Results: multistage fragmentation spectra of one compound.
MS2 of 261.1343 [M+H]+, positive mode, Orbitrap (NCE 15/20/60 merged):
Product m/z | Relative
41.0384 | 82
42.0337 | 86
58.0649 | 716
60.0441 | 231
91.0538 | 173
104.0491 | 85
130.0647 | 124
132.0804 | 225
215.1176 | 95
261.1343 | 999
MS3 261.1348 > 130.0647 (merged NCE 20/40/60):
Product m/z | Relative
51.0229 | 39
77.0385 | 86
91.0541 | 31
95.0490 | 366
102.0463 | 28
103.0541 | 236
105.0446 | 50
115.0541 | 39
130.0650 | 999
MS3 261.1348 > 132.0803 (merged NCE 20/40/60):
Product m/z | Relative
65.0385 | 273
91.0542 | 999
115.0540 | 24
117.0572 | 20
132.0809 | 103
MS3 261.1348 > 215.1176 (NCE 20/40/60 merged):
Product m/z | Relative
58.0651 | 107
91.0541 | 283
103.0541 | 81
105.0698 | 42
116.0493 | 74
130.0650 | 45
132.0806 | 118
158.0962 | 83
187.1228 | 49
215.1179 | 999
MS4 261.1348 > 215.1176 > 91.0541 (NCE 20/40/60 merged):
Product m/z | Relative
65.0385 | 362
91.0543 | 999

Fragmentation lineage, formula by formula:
C13H17N4O2+ -(H2N2O)-> C13H15N2O+
1. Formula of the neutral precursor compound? C13H16N4O2
2. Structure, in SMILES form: CC(O)CNC(=O)Cn1cc(-c2ccccc2)nn1
